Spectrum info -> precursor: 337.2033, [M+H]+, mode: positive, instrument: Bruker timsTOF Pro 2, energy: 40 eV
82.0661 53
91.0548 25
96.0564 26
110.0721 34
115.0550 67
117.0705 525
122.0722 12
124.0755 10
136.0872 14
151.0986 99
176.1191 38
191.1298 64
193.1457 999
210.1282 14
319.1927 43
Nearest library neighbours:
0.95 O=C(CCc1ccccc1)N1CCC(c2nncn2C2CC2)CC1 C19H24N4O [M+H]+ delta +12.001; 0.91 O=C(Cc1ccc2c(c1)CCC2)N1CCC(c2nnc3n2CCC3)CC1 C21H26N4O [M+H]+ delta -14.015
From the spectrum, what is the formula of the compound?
C20H24N4O
Which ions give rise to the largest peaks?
193.1457 C10H17N4+, 151.0986 C7H11N4+, 117.0705 C9H9+
Which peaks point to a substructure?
91.0548 = benzyl/tropylium
Write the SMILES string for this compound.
O=C(C1Cc2ccccc2C1)N1CCC(c2nncn2C2CC2)CC1
